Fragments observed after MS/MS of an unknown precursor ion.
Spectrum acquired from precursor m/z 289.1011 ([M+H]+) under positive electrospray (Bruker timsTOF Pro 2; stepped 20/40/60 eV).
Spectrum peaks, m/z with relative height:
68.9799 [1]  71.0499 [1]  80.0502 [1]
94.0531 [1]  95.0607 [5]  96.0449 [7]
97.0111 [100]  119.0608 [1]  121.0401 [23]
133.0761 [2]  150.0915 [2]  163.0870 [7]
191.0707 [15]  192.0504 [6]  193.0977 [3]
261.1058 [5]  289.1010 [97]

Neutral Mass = 288.0932
Precursor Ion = C15H17N2O2S+
Fragments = 163.0870 C9H11N2O+, 121.0401 C6H5N2O+, 97.0111 C5H5S+
Formula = C15H16N2O2S
Rdbe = 9
Groups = amide; pyridine; thiophene
Smiles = O=C(C1CCCO1)N(Cc1ccsc1)c1cccnc1
